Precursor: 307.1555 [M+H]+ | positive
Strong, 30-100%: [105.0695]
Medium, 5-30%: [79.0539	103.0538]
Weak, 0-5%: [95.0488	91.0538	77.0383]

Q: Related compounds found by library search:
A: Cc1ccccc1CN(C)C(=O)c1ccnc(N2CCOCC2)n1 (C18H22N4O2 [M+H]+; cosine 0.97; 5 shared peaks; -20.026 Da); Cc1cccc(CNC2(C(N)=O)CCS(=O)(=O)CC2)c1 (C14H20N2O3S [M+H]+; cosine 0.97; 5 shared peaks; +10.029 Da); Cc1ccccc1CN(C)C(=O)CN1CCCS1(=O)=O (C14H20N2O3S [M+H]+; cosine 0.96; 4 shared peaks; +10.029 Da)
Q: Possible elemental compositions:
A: C18H18N4O (+0.5 ppm), C15H27FOS2 (-1.7 ppm), C18H26S2 (+2.1 ppm), C13H18F4N4 (+4.8 ppm); 14 CHNOPSFCl formulas within 5 ppm
Q: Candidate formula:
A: C18H18N4O
Q: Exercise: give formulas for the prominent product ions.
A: 105.0695 C8H9+; 103.0538 C8H7+; 91.0538 C7H7+; 79.0539 C6H7+
Q: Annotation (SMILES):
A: O=c1nc(NCCc2ccccc2)[nH]nc1Cc1ccccc1
Q: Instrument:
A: Orbitrap ID-X
Q: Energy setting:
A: NCE 60%
